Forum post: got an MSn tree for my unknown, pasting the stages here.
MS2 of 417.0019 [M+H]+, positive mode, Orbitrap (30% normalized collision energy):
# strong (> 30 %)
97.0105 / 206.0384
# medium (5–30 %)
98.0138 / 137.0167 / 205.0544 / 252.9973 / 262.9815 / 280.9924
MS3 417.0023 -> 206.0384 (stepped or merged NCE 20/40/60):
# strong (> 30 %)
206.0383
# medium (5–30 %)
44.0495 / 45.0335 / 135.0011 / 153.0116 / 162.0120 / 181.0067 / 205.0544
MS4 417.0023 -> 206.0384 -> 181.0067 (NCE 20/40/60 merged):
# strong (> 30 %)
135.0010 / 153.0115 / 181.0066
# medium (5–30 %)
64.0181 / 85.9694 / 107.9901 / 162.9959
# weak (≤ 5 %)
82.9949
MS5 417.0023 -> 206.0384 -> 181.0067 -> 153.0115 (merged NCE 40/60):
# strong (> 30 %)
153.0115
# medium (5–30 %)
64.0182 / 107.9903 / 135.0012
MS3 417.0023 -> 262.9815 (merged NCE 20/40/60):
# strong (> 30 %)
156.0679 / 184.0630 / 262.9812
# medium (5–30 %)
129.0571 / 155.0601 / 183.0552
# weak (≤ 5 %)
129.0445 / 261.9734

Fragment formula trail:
C17H14BrN4O2S+ -(C8H6BrNO)-> C9H8N3OS+
C17H14BrN4O2S+ -(C6H6N2OS)-> C11H8BrN2O+
Candidate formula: C17H13BrN4O2S
Canonical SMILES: O=C1NCCN(C(=O)c2nc3cccnc3s2)C1c1cccc(Br)c1
